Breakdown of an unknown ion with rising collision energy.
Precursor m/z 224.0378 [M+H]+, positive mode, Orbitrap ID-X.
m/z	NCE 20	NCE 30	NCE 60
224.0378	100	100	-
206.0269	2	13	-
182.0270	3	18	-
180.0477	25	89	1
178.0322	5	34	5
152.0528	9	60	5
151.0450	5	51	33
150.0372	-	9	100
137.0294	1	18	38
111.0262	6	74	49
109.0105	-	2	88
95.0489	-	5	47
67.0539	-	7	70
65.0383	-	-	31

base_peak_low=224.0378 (C10H10NO3S+); base_peak_high=150.0372 (C8H8NS+)
{"fragments": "206.0269 C10H8NO2S+; 182.0270 C8H8NO2S+; 180.0477 C9H10NOS+; 178.0322 C9H8NOS+; 152.0528 C8H10NS+; 151.0450 C8H9NS+; 150.0372 C8H8NS+; 137.0294 C7H7NS+", "formula": "C10H9NO3S", "smiles": "Cc1nc(-c2cc(C(=O)O)oc2C)cs1"}
